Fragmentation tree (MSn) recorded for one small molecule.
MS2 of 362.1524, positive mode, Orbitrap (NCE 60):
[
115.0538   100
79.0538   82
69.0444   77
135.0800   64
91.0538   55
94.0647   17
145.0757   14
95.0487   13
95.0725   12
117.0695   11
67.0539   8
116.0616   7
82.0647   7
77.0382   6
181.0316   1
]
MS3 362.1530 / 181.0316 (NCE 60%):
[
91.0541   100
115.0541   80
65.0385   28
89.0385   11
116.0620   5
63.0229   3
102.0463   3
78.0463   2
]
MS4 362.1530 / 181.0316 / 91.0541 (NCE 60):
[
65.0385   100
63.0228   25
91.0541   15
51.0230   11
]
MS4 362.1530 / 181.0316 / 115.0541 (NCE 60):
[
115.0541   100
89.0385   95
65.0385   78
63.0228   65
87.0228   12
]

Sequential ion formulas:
C18H24N3O3S+, minus C9H15N3O gives C9H9O2S+, minus C2H2O2S gives C7H7+
C18H24N3O3S+, minus C9H15N3O gives C9H9O2S+, minus H2O2S gives C9H7+
- Adduct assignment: [M+H]+
- What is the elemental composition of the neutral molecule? C18H23N3O3S
- Structure, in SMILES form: C1C(Cn2cccn2)CC(O)C1NS(=O)(=O)c1cccc(C2CC2)c1
